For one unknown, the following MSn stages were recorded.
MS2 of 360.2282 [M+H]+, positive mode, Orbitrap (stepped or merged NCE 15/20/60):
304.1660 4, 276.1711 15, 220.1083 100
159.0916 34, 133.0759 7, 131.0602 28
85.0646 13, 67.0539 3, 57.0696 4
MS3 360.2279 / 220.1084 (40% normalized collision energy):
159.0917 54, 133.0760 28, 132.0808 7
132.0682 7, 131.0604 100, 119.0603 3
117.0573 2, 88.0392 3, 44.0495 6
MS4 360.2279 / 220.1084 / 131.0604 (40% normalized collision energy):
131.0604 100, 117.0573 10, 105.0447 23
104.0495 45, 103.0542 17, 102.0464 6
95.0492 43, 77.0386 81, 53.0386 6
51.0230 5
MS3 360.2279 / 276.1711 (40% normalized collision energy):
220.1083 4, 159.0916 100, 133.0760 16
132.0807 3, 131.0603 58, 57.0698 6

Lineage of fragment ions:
C20H30N3O3+, minus C9H16O gives C11H14N3O2+, minus C3H7NO2 gives C8H7N2+
C20H30N3O3+, minus C5H8O gives C15H22N3O2+
- Proposed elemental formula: C20H29N3O3
- Any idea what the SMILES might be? CC(Cc1cccc2c1cnn2C1CCCCO1)NC(=O)OC(C)(C)C
